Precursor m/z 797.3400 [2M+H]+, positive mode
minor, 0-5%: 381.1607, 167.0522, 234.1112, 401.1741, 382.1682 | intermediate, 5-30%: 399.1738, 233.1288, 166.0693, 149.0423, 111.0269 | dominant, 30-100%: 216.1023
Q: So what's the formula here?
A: C22H26N2O3S
Q: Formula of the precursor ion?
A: C44H53N4O6S2+
Q: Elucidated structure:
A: CC1(CNC(=O)c2ccc(CN3CCCCC3=O)cc2)OCCc2sccc21
Q: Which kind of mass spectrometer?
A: Bruker timsTOF Pro 2
Q: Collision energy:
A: 60 eV
Q: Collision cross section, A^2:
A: 279.5
